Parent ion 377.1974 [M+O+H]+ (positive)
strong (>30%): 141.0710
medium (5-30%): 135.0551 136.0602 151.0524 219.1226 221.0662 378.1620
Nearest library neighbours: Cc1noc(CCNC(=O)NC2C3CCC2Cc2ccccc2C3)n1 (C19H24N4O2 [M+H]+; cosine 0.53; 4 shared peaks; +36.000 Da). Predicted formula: C22H24N4O. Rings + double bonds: 13. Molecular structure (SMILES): O=C(c1cnn2c1CCC2)N1CCN(Cc2cccc3ccccc23)CC1. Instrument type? Bruker timsTOF Pro 2. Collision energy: 20/40/60 eV combined. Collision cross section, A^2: 198.0.
